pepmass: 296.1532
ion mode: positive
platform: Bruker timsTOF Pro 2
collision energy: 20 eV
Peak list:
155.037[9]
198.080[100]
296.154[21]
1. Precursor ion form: [M+H]+
2. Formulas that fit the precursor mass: C15H22ClN3O (+2.7 ppm), C13H27ClNO2P (-2.9 ppm), C10H22FN5O2S (-6.4 ppm), C10H19F6N3 (-8.1 ppm), C8H18F5N5O (+9.4 ppm); 21 CHNOPSFCl formulas within 10 ppm
3. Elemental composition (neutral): C15H22ClN3O
4. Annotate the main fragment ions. 198.080 C9H13ClN3+; 155.037 C7H8ClN2+
5. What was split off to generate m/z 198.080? C6H10O
6. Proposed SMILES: c1ccc(Cl)c(N2CCN(C(=O)CC(C)CC)CC2)n1
